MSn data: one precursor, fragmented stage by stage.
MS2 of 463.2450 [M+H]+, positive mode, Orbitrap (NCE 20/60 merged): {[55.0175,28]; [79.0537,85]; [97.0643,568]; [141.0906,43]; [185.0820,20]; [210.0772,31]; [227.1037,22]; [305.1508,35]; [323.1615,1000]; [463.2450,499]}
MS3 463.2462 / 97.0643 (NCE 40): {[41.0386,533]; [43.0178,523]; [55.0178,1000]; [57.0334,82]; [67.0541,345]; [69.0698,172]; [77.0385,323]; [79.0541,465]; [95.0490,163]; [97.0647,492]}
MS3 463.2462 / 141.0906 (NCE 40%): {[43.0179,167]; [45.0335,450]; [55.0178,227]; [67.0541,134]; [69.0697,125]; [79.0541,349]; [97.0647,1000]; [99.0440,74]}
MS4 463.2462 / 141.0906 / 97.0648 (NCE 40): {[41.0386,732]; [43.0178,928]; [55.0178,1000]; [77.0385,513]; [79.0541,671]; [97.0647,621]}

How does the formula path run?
C25H31N6O3+, minus C19H22N6O2 gives C6H9O+
C25H31N6O3+, minus C17H18N6O gives C8H13O2+, minus C2H4O gives C6H9O+
Molecular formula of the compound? C25H30N6O3
Can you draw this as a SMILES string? C12(CCC(n3ncc4c(N5CC6CCC(C5)O6)nc(-c5ccc(N)cc5)nc43)CC1)OCCO2
